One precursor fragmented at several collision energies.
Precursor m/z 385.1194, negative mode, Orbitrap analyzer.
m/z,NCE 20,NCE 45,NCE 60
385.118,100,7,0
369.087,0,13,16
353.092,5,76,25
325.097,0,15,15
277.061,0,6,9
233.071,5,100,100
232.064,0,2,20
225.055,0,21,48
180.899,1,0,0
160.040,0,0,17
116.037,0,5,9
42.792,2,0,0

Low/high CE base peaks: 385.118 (C23H17N2O4-) / 233.071 (C15H9N2O-).
ADDUCT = [M-H]-
FRAGMENTS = 369.087 C22H13N2O4-, 353.092 C22H13N2O3-, 325.097 C21H13N2O2-, 233.071 C15H9N2O-, 232.064 C15H8N2O-
FORMULA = C23H18N2O4
SMILES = COc1ccccc1-n1c(C=Cc2ccc(O)c(O)c2)nc2ccccc2c1=O
